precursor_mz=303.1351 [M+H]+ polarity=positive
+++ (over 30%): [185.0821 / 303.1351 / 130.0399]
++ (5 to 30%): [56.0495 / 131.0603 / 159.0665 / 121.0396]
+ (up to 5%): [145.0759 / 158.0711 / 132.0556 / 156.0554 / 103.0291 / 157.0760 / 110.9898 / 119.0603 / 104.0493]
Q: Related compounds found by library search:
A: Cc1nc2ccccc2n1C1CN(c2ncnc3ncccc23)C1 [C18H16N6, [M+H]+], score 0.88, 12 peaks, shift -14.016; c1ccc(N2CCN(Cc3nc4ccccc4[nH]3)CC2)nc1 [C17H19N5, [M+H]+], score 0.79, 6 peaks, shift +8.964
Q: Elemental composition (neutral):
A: C17H14N6
Q: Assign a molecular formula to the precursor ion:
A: C17H15N6+
Q: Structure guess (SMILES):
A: c1cccc2c1ncn2C1CN(c2ncnc3cnccc23)C1
Q: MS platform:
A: Orbitrap ID-X
Q: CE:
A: merged NCE 20/30/60
